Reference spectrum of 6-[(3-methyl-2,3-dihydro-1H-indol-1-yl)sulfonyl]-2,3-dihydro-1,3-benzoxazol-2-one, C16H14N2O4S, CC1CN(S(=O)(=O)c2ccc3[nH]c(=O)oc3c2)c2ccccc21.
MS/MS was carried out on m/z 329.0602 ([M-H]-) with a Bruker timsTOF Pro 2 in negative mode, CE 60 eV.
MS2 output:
+++, >30%:
133.017 [C7H3NO2-]
++, 5-30%:
90.011, 149.012
+, <5%:
121.017
Collision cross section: 256.2
